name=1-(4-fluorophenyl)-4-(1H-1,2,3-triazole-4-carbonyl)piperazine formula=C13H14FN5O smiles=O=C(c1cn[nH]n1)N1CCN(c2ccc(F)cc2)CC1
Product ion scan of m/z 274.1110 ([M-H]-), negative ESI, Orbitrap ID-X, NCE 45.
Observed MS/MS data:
41.0141:31, 41.9981:51, 65.9981:12, 66.0345:100, 68.0250:16, 82.0295:7, 95.0301:5, 96.0452:7, 110.0410:63, 134.0411:39, 136.0568:28, 137.0469:14, 179.0629:5, 179.0992:37, 205.0535:12, 274.1121:14
